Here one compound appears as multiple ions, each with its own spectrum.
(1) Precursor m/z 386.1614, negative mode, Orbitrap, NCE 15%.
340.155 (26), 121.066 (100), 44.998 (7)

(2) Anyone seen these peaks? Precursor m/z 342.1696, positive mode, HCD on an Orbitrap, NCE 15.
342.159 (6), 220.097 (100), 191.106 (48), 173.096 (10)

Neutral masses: 341.1632 from 386.1614 as [M+HCOO]-, 341.1623 from 342.1696 as [M+H]+.
- Formula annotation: C20H23NO4
- Fragmentation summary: from the [M+H]+ precursor, 220.097 C12H14NO3+; 191.106 C12H15O2+; 173.096 C12H13O+
- Structure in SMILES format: COC(=O)c1cccc(NC(=O)CCCOc2ccc(C)cc2C)c1
